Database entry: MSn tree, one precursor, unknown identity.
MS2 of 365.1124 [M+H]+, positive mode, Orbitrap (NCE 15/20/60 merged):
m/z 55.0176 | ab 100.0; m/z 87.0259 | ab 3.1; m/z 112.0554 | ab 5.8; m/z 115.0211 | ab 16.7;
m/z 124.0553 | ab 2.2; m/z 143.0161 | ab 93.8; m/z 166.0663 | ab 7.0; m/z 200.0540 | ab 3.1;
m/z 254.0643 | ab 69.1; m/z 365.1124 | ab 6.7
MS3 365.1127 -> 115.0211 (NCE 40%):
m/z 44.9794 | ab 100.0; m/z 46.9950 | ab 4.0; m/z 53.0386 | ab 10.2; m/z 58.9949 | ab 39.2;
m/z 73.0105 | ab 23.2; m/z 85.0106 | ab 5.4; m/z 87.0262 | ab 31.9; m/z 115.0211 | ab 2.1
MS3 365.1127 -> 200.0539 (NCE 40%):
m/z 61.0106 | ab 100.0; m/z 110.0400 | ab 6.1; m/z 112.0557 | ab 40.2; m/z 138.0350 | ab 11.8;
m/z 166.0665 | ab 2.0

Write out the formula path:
C18H19F2N2O2S+ -(C13H12F2N2O)-> C5H7OS+
C18H19F2N2O2S+ -(C9H8FNO)-> C9H11FNOS+
Determine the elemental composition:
C18H18F2N2O2S
Can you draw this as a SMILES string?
O=C(CCSCCC(=O)Nc1cccc(F)c1)Nc1cccc(F)c1
